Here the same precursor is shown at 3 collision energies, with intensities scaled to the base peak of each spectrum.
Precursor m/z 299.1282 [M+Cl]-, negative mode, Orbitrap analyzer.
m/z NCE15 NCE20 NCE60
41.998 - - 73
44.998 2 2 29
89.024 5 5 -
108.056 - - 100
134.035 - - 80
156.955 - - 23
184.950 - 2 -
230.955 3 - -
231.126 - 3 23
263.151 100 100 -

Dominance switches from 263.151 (C13H19N4O2-) to 108.056 (C5H6N3-) across the collision energy range.
1. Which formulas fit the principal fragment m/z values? 263.151 C13H19N4O2-, 231.126 C12H15N4O-, 134.035 C6H4N3O-, 108.056 C5H6N3-, 41.998 CNO-
2. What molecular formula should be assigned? C13H20N4O2
3. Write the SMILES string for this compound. C1CN(C(=O)Nc2ccnnc2C)CC(C)(OC)C1
